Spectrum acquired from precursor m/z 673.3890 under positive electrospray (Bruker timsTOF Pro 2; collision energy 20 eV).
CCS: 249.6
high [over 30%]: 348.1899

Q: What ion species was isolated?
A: [2M+Na]+
Q: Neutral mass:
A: 325.2002
Q: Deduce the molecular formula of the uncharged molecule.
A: C16H27N3O4
